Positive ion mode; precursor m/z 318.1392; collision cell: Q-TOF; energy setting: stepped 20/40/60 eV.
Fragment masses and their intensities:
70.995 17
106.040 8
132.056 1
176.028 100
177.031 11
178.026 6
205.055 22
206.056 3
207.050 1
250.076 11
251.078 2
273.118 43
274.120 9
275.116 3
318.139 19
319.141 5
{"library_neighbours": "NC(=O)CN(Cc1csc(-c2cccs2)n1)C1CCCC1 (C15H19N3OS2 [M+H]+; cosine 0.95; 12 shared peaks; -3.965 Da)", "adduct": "[M+H]+", "formula": "C15H19N5OS", "smiles": "C1CCC(N(CC(N)=O)Cc2csc(-c3ncccn3)n2)C1"}
